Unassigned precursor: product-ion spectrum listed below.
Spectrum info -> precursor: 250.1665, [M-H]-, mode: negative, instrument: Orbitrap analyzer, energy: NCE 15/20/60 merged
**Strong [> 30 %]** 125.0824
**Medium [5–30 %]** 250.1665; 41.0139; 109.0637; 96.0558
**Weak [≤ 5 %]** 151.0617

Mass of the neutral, [M-H]- basis: 250.1665 + 1.0073 = 251.1738 Da
Formula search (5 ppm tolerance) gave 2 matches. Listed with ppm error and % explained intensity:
C11H25NO5 +2.0 ppm, 0%
C12H21N5O -3.3 ppm, 100%
The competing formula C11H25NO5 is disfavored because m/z 125.0824, explained by C12H21N5O as C5H9N4-, is not a subformula ion of it.
Fragments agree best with C12H21N5O, which has 5 rings plus double bonds and a -3.3 ppm error.
Given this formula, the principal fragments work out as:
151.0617 C6H7N4O-, loss of C6H13N
125.0824 C5H9N4-, loss of C7H11NO
109.0637 C5H7N3-, loss of C7H13N2O
96.0558 C4H6N3-, loss of C8H14N2O
41.0139 CHN2-, loss of C11H19N3O
Fragment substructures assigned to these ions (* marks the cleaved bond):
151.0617 *C(=O)NCc1nc(CC)n[nH]1
125.0824 *NCc1nc(CC)n[nH]1
109.0637 *Cc1nc(CC)n[nH]1
96.0558 *c1nc(CC)n[nH]1
Compound: CCc1n[nH]c(CNC(=O)NC2(C)CCCC2)n1; Formula: C12H21N5O
